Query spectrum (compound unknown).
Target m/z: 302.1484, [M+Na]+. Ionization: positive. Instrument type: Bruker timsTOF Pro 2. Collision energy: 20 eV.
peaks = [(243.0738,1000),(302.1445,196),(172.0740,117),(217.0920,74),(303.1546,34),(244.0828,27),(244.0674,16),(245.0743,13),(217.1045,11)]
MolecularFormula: C14H21N3O3
Propose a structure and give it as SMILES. CCCNC(=O)NC(=O)CNc1ccccc1OCC
